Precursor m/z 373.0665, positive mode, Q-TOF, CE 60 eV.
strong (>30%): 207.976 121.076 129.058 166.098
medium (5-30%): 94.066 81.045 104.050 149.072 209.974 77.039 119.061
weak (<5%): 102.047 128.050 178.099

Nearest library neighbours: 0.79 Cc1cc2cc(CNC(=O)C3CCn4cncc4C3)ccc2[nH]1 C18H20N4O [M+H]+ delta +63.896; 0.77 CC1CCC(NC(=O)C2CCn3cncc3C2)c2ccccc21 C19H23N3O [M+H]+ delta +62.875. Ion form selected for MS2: [M+H]+. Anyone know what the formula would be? C17H17BrN4O. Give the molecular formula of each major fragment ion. 207.976 C9H7BrN+, 129.058 C9H7N+, 121.076 C7H9N2+. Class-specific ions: 77.039 = phenyl. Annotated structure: O=C(NCc1cc2cc(Br)ccc2[nH]1)C1CCn2cncc2C1. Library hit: N-[(5-bromo-1H-indol-2-yl)methyl]-5H,6H,7H,8H-imidazo[1,5-a]pyridine-7-carboxamide.
